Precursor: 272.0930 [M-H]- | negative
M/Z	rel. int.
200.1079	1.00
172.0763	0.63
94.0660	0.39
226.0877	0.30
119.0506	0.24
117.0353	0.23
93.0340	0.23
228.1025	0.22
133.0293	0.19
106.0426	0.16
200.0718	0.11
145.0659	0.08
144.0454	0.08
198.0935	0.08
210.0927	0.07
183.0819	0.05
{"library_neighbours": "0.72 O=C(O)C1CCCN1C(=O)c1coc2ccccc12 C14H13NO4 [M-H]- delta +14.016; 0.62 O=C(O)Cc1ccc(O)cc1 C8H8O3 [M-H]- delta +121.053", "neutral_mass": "273.1001", "formula": "C15H15NO4", "fragments": "226.0877 C14H12NO2-, 200.1079 C13H14NO-, 172.0763 C11H10NO-, 119.0506 C8H7O-, 94.0660 C6H8N-", "groups": "carboxylic acid, amide, benzene ring, piperidine, furan", "smiles": "O=C(O)C1CCCCN1C(=O)c1coc2ccccc12", "instrument": "Bruker timsTOF Pro 2", "collision_energy": "40 eV", "ccs": "164.5"}
